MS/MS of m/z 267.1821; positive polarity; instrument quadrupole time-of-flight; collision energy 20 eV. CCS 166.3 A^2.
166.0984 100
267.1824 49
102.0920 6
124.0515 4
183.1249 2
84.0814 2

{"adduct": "[M+H]+", "formula": "C13H22N4O2", "smiles": "c1(C(C)C)nn(C)cc1NC(=O)NC1(CO)CCC1"}
